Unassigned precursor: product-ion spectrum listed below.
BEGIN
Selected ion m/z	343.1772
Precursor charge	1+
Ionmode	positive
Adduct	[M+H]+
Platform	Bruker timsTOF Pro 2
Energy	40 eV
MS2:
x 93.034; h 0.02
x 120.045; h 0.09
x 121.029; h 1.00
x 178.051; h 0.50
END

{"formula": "C18H22N4O3", "groups": "amide; benzene ring; piperidine; pyrazole", "smiles": "Cc1cnn(C2CCCN(C(=O)c3ccc(OCC(N)=O)cc3)C2)c1"}
